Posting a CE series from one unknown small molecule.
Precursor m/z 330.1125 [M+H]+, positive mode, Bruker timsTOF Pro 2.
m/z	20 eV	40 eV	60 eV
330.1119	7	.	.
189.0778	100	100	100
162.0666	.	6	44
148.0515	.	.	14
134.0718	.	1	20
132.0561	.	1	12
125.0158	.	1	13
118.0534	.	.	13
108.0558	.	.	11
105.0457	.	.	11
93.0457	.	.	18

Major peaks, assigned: 189.0778 C9H9N4O+; 134.0718 C7H8N3+; 132.0561 C7H6N3+; 125.0158 C7H6Cl+; 108.0558 C5H6N3+. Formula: C16H16ClN5O. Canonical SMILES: C(NC(=O)c1c(C)nn(C)c1-n1cccn1)c1ccccc1Cl.
